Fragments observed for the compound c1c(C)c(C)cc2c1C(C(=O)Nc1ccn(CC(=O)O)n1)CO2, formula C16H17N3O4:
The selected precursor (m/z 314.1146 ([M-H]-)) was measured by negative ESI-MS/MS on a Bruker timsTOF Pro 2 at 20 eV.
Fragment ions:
(96.056,28) (C4H6N3-)
(147.081,35) (C10H11O-)
(161.061,76) (C10H9O2-)
(190.087,999) (C11H12NO2-)
(270.126,159) (C15H16N3O2-)
(314.115,204) (C16H16N3O4-)
